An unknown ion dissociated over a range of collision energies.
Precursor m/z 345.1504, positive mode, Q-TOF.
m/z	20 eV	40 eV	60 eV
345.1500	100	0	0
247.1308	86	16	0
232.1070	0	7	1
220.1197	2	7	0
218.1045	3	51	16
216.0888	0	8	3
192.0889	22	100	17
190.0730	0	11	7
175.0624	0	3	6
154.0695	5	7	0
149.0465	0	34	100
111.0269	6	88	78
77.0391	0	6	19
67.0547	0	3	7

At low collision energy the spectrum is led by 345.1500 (C16H21N6OS+); at high energy, 149.0465 (C6H5N4O+) takes over.
What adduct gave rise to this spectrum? [M+H]+
What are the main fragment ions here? 247.1308 C11H15N6O+; 218.1045 C10H12N5O+; 192.0889 C8H10N5O+; 190.0730 C8H8N5O+; 149.0465 C6H5N4O+; 111.0269 C6H7S+
Which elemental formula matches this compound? C16H20N6OS
Structure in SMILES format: Cn1ncc2c(=O)[nH]c(N3CCN(CCc4cccs4)CC3)nc21
Can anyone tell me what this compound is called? 1-methyl-6-{4-[2-(thiophen-2-yl)ethyl]piperazin-1-yl}-1H,4H,5H-pyrazolo[3,4-d]pyrimidin-4-one
